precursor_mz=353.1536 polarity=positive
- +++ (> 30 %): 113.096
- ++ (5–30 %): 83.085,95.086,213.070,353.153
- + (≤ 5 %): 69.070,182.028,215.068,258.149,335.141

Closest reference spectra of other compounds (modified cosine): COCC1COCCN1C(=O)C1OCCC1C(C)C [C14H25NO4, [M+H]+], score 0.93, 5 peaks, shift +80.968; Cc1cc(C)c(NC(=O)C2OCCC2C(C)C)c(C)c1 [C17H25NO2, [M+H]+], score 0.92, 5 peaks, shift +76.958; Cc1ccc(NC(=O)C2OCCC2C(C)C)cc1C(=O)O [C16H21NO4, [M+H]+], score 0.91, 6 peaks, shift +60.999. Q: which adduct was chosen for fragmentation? [M+H]+. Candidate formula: C17H24N2O4S. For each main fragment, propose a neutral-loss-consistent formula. 113.096 C7H13O+; 95.086 C7H11+; 83.085 C6H11+. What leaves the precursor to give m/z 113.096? C10H12N2O3S. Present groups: amide, sulfonamide, benzene ring. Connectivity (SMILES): CNS(=O)(=O)c1ccc2c(c1)N(C(=O)C1OCCC1C(C)C)CC2. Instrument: Bruker timsTOF Pro 2. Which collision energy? 20 eV. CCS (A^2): 185.2.
